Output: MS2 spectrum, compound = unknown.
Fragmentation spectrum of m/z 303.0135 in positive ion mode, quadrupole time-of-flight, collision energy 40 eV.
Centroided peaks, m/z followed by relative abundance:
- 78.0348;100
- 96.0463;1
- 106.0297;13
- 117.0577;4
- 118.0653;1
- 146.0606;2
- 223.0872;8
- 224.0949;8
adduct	[M+H]+
fragments	223.0872 C14H11N2O+, 106.0297 C6H4NO+, 78.0348 C5H4N+
formula	C14H11BrN2O
smiles	O=C(c1ccccn1)N1CCc2ccc(Br)cc21
name	6-bromo-1-(pyridine-2-carbonyl)-2,3-dihydro-1H-indole
